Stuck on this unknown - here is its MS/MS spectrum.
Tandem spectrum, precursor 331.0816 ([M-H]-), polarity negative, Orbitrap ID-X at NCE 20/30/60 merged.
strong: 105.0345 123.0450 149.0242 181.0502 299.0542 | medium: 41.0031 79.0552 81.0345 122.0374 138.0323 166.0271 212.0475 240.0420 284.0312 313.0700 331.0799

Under [M-H]-, neutral M equals 331.0816 + 1.0073 = 332.0889 Da.
Note: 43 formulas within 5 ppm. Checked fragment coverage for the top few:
C12H17ClN4O5 +0.4 ppm, 100%
C11H17N4O6P +0.9 ppm, 100%
C17H16O7 -2.2 ppm, 100%
Rather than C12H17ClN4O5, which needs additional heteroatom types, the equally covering C17H16O7 is selected (-2.2 ppm, RDBE 10).
The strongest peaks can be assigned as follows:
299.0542 C16H11O6-, loss of methanol (CH4O)
181.0502 C9H9O4-, loss of C8H6O3
166.0271 C8H6O4-, loss of C9H9O3
149.0242 C8H5O3-, loss of C9H10O4
123.0450 C7H7O2-, loss of C10H8O5
122.0374 C7H6O2-, loss of C10H9O5
105.0345 C7H5O-, loss of C10H10O6
What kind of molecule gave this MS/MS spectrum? Benzophenones
Assigned: Isosulochrin / C17H16O7 / COC(=O)c1cc(OC)cc(O)c1C(=O)c1c(O)cc(C)cc1O
